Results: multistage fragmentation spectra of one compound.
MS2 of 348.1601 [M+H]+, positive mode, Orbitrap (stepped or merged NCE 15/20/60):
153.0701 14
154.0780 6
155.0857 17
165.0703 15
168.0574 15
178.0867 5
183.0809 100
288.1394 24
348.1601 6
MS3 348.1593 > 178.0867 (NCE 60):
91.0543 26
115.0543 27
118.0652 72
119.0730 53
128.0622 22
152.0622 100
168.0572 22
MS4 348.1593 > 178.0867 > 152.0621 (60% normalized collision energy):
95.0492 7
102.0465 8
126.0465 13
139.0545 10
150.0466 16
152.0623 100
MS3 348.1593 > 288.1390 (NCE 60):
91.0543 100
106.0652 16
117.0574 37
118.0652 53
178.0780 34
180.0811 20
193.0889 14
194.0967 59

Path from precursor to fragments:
C22H22NO3+ -(C12H10O)-> C10H12NO2+
C22H22NO3+ -(C2H4O2)-> C20H18NO+
Candidate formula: C22H21NO3
Give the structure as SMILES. c1cccc(Oc2cccc(CNc3ccc(CCC(=O)O)cc3)c2)c1
